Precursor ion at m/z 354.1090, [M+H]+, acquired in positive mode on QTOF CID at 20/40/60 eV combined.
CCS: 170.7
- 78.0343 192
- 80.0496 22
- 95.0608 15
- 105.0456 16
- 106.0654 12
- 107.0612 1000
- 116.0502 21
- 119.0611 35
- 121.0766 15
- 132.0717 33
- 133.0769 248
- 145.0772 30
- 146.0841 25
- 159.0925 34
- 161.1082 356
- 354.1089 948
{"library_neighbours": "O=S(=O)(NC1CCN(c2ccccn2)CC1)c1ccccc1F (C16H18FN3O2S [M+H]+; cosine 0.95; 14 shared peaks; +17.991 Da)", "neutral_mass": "353.1010", "formula": "C16H17F2N3O2S", "fragments": "78.0343 C5H4N+", "groups": "sulfonamide, benzene ring, pyridine, piperidine, aryl fluoride", "smiles": "O=S(=O)(NC1CCN(c2ccccn2)CC1)c1c(F)cccc1F", "name": "2,6-difluoro-N-[1-(pyridin-2-yl)piperidin-4-yl]benzene-1-sulfonamide"}
